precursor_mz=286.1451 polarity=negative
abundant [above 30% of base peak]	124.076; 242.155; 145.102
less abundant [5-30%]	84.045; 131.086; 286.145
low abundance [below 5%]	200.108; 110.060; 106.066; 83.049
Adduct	[M-H]-
Candidate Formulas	C17H21NO3 (+0.8 ppm), C12H22ClN5O (+3.8 ppm), C11H22N5O2P (+4.4 ppm), C7H22FN7O2S (-5.6 ppm); 16 CHNOPSFCl formulas within 10 ppm
Formula	C17H21NO3
Precursor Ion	C17H20NO3-
Smiles	Cc1ccccc1C1CC(C)N(C(=O)C2(C(=O)O)CC2)C1
Instrument	Bruker timsTOF Pro 2
Collision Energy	20 eV
Ccs	171.7
